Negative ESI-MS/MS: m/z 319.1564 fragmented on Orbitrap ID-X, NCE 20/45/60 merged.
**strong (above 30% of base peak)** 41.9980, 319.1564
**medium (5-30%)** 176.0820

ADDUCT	[M-H]-
FORMULA	C19H20N4O
SMILES	c1ccc2[nH]cc(CCNC(=O)c3ncnc4c3CCCC4)c2c1
